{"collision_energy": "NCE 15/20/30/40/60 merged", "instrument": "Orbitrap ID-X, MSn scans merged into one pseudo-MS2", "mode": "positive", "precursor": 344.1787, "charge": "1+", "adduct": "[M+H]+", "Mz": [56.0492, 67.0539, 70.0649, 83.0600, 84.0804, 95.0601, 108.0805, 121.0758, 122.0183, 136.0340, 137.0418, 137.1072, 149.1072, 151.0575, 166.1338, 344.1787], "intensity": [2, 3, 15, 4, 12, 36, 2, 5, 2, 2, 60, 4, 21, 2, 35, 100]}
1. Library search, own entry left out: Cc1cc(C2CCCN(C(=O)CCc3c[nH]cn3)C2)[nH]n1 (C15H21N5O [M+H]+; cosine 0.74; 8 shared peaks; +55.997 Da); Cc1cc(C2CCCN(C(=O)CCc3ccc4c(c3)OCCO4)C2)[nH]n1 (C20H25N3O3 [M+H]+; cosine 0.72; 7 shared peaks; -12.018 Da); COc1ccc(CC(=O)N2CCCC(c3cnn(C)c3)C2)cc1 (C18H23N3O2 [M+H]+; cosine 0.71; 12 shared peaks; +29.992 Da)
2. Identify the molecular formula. C19H25N3OS
3. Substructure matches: amide; thioether; benzene ring; piperidine; pyrazole
4. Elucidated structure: CSc1ccc(CCC(=O)N2CCCC(c3cnn(C)c3)C2)cc1
